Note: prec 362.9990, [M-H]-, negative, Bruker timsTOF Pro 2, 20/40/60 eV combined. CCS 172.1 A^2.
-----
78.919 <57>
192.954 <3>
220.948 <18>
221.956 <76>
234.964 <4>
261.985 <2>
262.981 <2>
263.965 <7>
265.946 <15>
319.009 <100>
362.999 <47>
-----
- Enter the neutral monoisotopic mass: 364.0059
- Assigned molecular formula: C15H13BrN2O4
- For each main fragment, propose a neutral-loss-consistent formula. 319.009 C14H12BrN2O2-; 263.965 C11H7BrNO2-; 221.956 C9H5BrNO-; 192.954 C8H4BrN-; 78.919 Br-
- Calc. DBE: 10
- Assigned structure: O=C(O)CN(C(=O)c1cc(=O)c2cc(Br)ccc2[nH]1)C1CC1
